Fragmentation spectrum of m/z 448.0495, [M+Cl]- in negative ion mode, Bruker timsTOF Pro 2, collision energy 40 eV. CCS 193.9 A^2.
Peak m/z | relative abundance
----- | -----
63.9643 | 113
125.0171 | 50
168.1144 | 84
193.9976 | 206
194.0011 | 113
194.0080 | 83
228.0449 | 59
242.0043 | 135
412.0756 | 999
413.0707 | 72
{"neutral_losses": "ClH (hydrogen chloride) to 412.0756", "formula": "C15H19ClF3N3O3S", "smiles": "CNC(=O)CN1CCC(NS(=O)(=O)c2ccc(Cl)cc2C(F)(F)F)CC1", "name": "2-{4-[4-chloro-2-(trifluoromethyl)benzenesulfonamido]piperidin-1-yl}-N-methylacetamide"}
